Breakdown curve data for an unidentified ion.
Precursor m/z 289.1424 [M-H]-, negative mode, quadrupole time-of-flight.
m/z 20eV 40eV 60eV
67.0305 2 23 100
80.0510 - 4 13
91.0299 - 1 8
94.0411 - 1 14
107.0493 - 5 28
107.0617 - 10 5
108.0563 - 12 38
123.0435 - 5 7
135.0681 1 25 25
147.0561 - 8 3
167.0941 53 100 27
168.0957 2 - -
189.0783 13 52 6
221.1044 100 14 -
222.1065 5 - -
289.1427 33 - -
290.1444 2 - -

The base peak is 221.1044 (C10H13N4O2-) when the collision energy is low and 67.0305 (C3H3N2-) when it is high.
Note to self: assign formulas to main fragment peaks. 221.1044 C10H13N4O2-, 189.0783 C9H9N4O-, 167.0941 C7H11N4O-, 135.0681 C6H7N4-, 108.0563 C5H6N3-, 94.0411 C4H4N3-, 80.0510 C5H6N-, 67.0305 C3H3N2-. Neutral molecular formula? C13H18N6O2. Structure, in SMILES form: C(CC(=O)N1CC(OC)C(c2c[nH]nn2)C1)n1cccn1.
